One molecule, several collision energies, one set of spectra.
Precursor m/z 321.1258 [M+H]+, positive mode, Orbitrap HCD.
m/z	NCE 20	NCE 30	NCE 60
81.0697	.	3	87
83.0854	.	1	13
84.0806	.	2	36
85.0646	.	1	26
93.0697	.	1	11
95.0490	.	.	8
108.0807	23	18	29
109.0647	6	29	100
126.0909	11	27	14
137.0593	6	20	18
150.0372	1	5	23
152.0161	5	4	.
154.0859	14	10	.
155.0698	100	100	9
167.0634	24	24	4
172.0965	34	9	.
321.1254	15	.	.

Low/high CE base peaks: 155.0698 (C8H11O3+) / 109.0647 (C7H9O+).
Q: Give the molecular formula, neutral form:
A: C16H20N2O3S
Q: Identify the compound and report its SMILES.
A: Cc1cccc(NC(=S)NC(=O)CC2CC(C)(C)OC2=O)c1
